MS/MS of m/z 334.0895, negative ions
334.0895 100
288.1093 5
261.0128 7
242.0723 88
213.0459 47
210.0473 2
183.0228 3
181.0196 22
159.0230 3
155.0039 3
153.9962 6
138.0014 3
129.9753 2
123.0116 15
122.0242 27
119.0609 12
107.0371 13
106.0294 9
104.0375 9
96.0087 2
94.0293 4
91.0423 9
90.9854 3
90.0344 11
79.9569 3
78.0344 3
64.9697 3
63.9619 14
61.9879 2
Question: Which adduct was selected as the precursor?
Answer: [M-H]-
Question: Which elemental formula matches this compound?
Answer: C12H21N3O4S2
Question: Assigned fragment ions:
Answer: 261.0128 C9H11NO4S2-; 213.0459 C9H11NO3S-; 181.0196 C8H7NO2S-; 153.9962 C6H4NO2S-; 123.0116 C3H7O3S-; 91.0423 C6H5N-; 90.0344 C6H4N-; 63.9619 O2S-
Question: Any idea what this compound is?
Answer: 4-(2-methoxyethanesulfonamido)-N,N,N-trimethylbenzene-1-sulfonoimidamide
Question: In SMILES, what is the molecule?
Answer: CN=S(=O)(c1ccc(NS(=O)(=O)CCOC)cc1)N(C)C
Question: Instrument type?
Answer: Orbitrap ID-X
Question: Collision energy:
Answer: merged NCE 20/30/60
